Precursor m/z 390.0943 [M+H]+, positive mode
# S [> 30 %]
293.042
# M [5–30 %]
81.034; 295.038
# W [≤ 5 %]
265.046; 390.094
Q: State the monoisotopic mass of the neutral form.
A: 389.0868
Q: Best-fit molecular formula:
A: C18H19N3O3S2
Q: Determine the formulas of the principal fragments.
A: 293.042 C13H13N2O2S2+, 81.034 C5H5O+
Q: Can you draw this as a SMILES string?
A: CC(Sc1nc2sc3c(c2c(=O)[nH]1)CCCC3)C(=O)NCc1ccco1
Q: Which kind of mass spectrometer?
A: Bruker timsTOF Pro 2
Q: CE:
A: 20 eV
Q: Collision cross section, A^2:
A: 194.2
